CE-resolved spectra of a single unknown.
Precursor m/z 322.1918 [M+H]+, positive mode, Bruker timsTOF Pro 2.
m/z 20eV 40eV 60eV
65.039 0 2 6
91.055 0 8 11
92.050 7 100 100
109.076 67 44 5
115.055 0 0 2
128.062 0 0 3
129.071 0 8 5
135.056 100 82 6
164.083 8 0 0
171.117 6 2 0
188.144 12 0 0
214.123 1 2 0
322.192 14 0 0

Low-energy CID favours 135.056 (C7H7N2O+), whereas high-energy CID favours 92.050 (C6H6N+).
fragments	188.144 C13H18N+; 135.056 C7H7N2O+; 109.076 C6H9N2+; 92.050 C6H6N+; 91.055 C7H7+
formula	C20H23N3O
smiles	O=C(NCc1ccccn1)N1CC2CCCCC21c1ccccc1
